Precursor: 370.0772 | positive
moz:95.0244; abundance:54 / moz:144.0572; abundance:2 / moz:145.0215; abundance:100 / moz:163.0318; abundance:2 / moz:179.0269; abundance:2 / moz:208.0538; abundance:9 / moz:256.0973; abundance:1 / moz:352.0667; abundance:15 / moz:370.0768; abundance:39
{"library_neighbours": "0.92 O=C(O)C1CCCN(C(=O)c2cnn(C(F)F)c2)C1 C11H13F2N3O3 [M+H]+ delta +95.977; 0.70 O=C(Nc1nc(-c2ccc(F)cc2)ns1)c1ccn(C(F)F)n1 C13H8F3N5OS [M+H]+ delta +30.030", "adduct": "[M+H]+", "formula": "C16H14ClF2N3O3", "fragments": "352.0667 C16H13ClF2N3O2+, 95.0244 C4H3N2O+", "smiles": "O=C(O)C1CN(C(=O)c2cnn(C(F)F)c2)CC1c1ccc(Cl)cc1", "name": "(3S,4R)-4-(4-chlorophenyl)-1-[1-(difluoromethyl)-1H-pyrazole-4-carbonyl]pyrrolidine-3-carboxylic acid", "instrument": "Bruker timsTOF Pro 2", "collision_energy": "stepped 20/40/60 eV", "ccs": "186.0"}
